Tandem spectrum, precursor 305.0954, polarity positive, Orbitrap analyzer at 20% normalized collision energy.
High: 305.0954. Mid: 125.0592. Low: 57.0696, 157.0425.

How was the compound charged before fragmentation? [M+H]+. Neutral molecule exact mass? 304.0882. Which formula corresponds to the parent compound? C15H16N2O3S. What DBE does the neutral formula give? 9. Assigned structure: CCCCc1c(O)nc2sc3cc(OC)ccc3n2c1=O. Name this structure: 3-butyl-2-hydroxy-8-methoxy-4H-pyrimido[2,1-b][1,3]benzothiazol-4-one.
